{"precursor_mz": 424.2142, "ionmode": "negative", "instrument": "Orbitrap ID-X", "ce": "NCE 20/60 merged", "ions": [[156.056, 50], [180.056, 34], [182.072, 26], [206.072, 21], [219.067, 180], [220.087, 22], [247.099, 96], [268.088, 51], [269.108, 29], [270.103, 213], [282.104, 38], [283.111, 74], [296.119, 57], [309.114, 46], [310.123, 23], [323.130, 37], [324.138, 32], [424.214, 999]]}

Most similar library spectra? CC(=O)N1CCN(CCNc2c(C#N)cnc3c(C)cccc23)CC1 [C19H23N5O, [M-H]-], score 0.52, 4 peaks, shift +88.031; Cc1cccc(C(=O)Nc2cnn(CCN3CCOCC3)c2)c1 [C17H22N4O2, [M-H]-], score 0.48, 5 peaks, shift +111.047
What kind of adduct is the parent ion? [M-H]-
Enter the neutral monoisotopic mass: 425.2216
Based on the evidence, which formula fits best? C26H27N5O
Formula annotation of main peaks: 309.114 C20H13N4-, 296.119 C20H14N3-, 282.104 C19H12N3-, 247.099 C15H11N4-, 219.067 C13H7N4-
What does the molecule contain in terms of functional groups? tertiary amine; nitrile; benzene ring; pyridine; morpholine; imidazole
Assigned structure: Cc1c(Cc2ccccc2)c(NCCN2CCOCC2)n2c(nc3ccccc32)c1C#N
